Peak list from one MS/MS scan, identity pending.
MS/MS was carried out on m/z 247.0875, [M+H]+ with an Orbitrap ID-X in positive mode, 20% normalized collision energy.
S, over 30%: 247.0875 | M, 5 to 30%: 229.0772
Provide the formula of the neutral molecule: C13H11FN2O2. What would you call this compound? 1-(3-fluorophenyl)-1H,4H,5H,6H-cyclopenta[c]pyrazole-3-carboxylic acid. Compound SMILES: O=C(O)c1nn(-c2cccc(F)c2)c2c1CCC2.
